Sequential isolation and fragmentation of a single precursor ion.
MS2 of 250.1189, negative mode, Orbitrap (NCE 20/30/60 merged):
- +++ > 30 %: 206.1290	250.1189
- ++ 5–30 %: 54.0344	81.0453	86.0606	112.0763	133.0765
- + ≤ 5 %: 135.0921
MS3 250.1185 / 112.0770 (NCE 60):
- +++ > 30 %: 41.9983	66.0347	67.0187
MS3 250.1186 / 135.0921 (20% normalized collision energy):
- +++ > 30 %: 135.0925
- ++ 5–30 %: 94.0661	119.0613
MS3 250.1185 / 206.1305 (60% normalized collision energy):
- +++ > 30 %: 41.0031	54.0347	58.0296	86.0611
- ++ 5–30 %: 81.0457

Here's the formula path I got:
C12H16N3O3-, minus C6H6N2O2 gives C6H10NO-
C12H16N3O3-, minus C4H5NO3 gives C8H11N2-
C12H16N3O3-, minus CO2 gives C11H16N3O-
{"adduct": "[M-H]-", "formula": "C12H17N3O3", "smiles": "CCN1C(=O)CCC(C(=O)O)C1c1cnn(C)c1", "name": "1-ethyl-2-(1-methyl-1H-pyrazol-4-yl)-6-oxopiperidine-3-carboxylic acid"}
